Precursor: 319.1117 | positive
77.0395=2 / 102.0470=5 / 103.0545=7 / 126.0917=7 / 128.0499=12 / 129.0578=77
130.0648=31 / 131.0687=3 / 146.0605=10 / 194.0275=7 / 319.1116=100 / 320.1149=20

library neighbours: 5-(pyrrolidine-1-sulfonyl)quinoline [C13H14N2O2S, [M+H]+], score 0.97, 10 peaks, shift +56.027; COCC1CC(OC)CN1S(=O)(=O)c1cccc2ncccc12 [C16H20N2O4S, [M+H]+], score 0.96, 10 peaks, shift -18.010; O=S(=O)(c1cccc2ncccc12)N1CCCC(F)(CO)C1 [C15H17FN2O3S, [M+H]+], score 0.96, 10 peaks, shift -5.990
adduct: [M+H]+
neutral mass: 318.1038
candidate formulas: C11H21F3N2OS2 (-1.0 ppm), C16H18N2O3S (+1.9 ppm), C18H19ClO3 (+6.8 ppm), C16H21ClF2S (+7.4 ppm), C9H23N2O6PS (+9.4 ppm); 64 CHNOPSFCl formulas within 10 ppm
formula: C16H18N2O3S
fragments: 194.0275 C9H8NO2S+, 129.0578 C9H7N+, 128.0499 C9H6N+, 126.0917 C7H12NO+
diagnostic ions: 77.0395 = phenyl
smiles: O=S(=O)(c1cccc2ccncc12)N1CCC2(CCOC2)C1
instrument: Bruker timsTOF Pro 2
collision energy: 20/40/60 eV combined
ccs: 173.7
